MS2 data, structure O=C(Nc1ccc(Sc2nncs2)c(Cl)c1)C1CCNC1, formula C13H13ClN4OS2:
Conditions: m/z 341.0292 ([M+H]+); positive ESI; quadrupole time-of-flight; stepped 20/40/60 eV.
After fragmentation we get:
{"mz": [69.0345, 70.0661, 98.0608, 123.0144, 127.0190, 139.0062, 157.9832, 166.0171, 205.0534, 208.0001, 243.9772, 255.9778, 276.0264, 312.0038, 341.0301], "height": [25, 151, 452, 56, 213, 49, 327, 74, 76, 78, 999, 28, 31, 78, 649]}
